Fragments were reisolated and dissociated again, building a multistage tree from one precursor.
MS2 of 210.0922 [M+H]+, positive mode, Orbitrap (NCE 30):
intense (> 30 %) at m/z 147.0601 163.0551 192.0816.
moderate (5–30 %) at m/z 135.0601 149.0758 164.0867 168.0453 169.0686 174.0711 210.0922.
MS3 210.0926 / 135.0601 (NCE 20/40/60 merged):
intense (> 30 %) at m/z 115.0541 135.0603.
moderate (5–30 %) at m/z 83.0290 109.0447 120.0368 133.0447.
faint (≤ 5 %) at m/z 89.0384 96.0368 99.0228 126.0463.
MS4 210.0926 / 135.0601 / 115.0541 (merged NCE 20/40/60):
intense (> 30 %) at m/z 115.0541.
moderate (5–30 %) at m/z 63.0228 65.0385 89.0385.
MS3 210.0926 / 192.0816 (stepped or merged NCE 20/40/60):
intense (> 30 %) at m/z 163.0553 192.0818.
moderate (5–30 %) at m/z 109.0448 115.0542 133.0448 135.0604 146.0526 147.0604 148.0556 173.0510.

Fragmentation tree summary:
C11H13FNO2+, minus C2H5NO2 gives C9H8F+, minus FH gives C9H7+
C11H13FNO2+, minus H2O gives C11H11FNO+
Formula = C11H12FNO2
Smiles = O=C(O)C1CNCC1c1cccc(F)c1
